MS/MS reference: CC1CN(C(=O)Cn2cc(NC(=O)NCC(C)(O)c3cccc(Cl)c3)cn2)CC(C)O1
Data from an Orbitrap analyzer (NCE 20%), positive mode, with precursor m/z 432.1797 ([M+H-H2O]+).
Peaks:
168.057[100] <C9H11ClN+> | 265.130[87] <C12H17N4O3+> | 432.181[64] | 182.092[62] <C8H12N3O2+> | 130.065[17] <C9H8N+> | 131.068[7]
